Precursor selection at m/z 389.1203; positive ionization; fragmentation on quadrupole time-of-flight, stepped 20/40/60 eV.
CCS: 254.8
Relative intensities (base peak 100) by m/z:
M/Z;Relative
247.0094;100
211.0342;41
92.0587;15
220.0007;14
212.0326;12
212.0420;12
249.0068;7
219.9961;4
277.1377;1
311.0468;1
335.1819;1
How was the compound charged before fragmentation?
[M+H]+
Monoisotopic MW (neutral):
388.1125
Fragmentation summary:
247.0094 C12H8ClN2S+
Which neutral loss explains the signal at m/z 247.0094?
C7H14N2O
Which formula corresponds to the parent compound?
C19H21ClN4OS
What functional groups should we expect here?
amide, tertiary amine, benzene ring, piperidine, imidazole, thiazole, aryl chloride
Annotation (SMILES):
CNC(=O)C1CCN(Cc2c(-c3ccc(Cl)cc3)nc3sccn23)CC1
Proper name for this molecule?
1-{[6-(4-chlorophenyl)imidazo[2,1-b][1,3]thiazol-5-yl]methyl}-N-methylpiperidine-4-carboxamide
